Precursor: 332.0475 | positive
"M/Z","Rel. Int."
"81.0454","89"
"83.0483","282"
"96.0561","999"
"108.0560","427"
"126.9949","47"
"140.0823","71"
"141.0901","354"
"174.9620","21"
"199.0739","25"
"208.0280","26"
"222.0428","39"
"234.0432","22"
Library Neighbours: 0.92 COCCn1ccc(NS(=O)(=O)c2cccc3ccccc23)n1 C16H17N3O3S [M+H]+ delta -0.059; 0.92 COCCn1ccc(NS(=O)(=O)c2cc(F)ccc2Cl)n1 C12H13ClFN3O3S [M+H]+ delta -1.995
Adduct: [M+H]+
Candidate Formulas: C12H14ClN3O4S (+2.6 ppm), C18H6FN3O3 (+2.7 ppm), C8H12F3N5O2S2 (+5.4 ppm); 93 CHNOPSFCl formulas within 10 ppm
Formula: C12H14ClN3O4S
Precursor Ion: C12H15ClN3O4S+
Groups: phenol, methoxy, sulfonamide, benzene ring, pyrazole, aryl chloride
Smiles: COCCn1ccc(NS(=O)(=O)c2ccc(Cl)c(O)c2)n1
Instrument: Bruker timsTOF Pro 2
Collision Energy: 40 eV
